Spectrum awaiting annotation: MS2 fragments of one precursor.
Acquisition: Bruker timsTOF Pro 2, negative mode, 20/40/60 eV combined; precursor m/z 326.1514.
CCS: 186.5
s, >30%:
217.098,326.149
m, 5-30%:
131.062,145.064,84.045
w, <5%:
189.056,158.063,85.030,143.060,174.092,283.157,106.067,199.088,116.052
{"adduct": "[M-H]-", "formula": "C18H21N3O3", "smiles": "Cc1noc(C)c1CNC(=O)c1ccccc1N(C)C(=O)C1CC1", "name": "N-[(3,5-dimethyl-1,2-oxazol-4-yl)methyl]-2-(N-methylcyclopropaneamido)benzamide"}
